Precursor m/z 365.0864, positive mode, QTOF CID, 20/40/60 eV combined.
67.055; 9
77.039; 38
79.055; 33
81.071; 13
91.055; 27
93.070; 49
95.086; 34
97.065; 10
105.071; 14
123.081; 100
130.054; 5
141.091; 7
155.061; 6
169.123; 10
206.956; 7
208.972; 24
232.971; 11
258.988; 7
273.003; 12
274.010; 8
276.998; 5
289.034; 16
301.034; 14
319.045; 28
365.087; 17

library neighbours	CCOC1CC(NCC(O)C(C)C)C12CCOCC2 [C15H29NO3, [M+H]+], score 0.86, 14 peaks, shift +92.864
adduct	[M+H]+
formula	C17H21BrN2O2
precursor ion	C17H22BrN2O2+
neutral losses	C2H6O (ethanol) to 319.045
groups	aniline nitrogen, nitrile, benzene ring, aryl bromide
smiles	c1cc(NC2CC(OCC)C23CCOCC3)c(C#N)cc1Br
